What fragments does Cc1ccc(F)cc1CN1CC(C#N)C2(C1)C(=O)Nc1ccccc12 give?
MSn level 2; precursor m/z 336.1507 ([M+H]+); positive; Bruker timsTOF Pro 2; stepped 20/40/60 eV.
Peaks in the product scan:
{77.0395, 7} {97.0454, 2} {103.0551, 11} {123.0616, 100} {212.0826, 3} {336.1520, 38}.
CCS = 178.7
